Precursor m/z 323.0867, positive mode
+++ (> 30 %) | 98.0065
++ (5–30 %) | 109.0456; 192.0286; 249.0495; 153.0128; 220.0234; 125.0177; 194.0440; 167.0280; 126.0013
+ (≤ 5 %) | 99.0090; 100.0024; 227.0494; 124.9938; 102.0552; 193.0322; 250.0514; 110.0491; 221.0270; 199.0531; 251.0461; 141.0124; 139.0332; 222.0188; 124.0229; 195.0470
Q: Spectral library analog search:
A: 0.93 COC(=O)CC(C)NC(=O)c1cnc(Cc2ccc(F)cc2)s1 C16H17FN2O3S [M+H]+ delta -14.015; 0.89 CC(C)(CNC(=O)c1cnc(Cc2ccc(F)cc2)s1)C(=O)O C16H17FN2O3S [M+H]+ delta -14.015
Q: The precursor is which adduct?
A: [M+H]+
Q: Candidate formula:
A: C15H15FN2O3S
Q: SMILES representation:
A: COC(=O)CCNC(=O)c1cnc(Cc2ccc(F)cc2)s1
Q: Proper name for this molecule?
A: methyl 3-({2-[(4-fluorophenyl)methyl]-1,3-thiazol-5-yl}formamido)propanoate
Q: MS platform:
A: Bruker timsTOF Pro 2
Q: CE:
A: 40 eV
Q: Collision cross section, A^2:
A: 179.0
